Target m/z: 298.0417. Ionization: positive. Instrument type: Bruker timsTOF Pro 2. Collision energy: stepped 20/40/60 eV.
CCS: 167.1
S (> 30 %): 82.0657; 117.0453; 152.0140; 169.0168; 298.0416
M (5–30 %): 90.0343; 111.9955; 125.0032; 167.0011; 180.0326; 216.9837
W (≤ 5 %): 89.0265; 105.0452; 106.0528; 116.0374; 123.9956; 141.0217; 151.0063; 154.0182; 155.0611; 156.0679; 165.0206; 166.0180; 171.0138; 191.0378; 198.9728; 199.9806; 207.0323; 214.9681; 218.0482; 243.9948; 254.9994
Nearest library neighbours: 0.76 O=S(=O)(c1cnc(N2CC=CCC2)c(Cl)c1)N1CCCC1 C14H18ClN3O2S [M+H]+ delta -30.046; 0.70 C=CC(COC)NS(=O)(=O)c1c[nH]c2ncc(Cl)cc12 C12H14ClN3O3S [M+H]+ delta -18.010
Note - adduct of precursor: [M+H]+
Candidate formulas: C9H7N5O7 (-0.4 ppm), C12H12ClN3O2S (+1.8 ppm), C8H2F3N9O (+3.3 ppm); 60 CHNOPSFCl formulas within 10 ppm
Composition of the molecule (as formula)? C12H12ClN3O2S
Fragment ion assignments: 216.9837 C7H6ClN2O2S+; 117.0453 C7H5N2+; 82.0657 C5H8N+
Can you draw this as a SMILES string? CC#CCN(C)S(=O)(=O)c1c[nH]c2ncc(Cl)cc12
